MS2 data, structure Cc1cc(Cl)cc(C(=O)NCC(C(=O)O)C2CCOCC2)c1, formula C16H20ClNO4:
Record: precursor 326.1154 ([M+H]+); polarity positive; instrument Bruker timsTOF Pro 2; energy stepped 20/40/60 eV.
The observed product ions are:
77.039=4 89.039=8 93.070=5 95.049=69 95.086=5 97.064=5 99.000=6 125.015=71 139.076=63 153.011=100 170.037=7 182.037=6 308.105=76
